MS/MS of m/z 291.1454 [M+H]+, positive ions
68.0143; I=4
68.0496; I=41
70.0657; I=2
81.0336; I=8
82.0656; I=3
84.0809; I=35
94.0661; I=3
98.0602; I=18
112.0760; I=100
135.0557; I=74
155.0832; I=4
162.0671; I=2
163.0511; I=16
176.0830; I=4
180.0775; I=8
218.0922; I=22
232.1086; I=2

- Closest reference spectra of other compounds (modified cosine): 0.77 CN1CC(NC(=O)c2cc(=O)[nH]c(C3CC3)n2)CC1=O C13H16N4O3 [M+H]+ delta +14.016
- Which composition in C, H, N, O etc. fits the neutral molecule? C14H18N4O3
- For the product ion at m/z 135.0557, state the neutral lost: C7H12N2O2
- From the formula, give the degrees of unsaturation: 8
- Which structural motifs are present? amide, lactam, pyrimidine
- What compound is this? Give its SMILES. CN1C(=O)CCC1CNC(=O)c1cc(=O)[nH]c(C2CC2)n1
- Name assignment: 2-cyclopropyl-N-[(1-methyl-5-oxopyrrolidin-2-yl)methyl]-6-oxo-1,6-dihydropyrimidine-4-carboxamide
- Which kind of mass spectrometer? Bruker timsTOF Pro 2
- CE: 40 eV
- CCS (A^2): 164.4
